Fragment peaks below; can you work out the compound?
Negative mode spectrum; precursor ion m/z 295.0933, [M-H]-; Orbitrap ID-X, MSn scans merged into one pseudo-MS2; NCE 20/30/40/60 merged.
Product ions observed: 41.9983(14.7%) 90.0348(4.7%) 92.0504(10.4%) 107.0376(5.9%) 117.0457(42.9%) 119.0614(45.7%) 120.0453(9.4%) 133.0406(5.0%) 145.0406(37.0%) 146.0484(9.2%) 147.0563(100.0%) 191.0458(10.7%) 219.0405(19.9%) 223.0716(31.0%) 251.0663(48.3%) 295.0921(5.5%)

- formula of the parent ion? C13H15N2O6-
- Anyone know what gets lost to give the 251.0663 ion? C2H4O
- Provide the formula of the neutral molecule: C13H16N2O6
- Structure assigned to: N--Formylantimycic acid methyl ester
- Enter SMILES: COC(=O)C(NC(=O)c1cccc(NC=O)c1O)C(C)O
